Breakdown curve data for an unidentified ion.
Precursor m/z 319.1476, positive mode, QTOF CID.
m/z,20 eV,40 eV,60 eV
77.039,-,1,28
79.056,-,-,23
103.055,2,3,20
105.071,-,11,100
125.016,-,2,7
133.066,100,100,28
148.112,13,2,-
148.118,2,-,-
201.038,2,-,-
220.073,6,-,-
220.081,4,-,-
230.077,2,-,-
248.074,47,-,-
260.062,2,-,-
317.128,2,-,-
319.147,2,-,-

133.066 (C9H9O+) is most intense at low collision energy but is overtaken by 105.071 (C8H9+) at high collision energy.
adduct	[M+H]+
fragments	248.074 C13H14NO2S+, 148.112 C10H14N+, 133.066 C9H9O+, 105.071 C8H9+, 103.055 C8H7+, 77.039 C6H5+
formula	C17H22N2O2S
smiles	N1(C(=O)C2CSCN2C(=O)c2ccc(C)c(C)c2)CCCC1
